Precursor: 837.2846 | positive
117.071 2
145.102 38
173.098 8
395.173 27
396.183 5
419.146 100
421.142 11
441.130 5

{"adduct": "[2M+H]+", "formula": "C21H26N2O3S2", "smiles": "Cc1cc(C)cc(C2(C(=O)N3CCC(NS(=O)(=O)c4cccs4)CC3)CC2)c1", "name": "N-{1-[1-(3,5-dimethylphenyl)cyclopropanecarbonyl]piperidin-4-yl}thiophene-2-sulfonamide", "instrument": "Bruker timsTOF Pro 2", "collision_energy": "20/40/60 eV combined", "ccs": "274.0"}
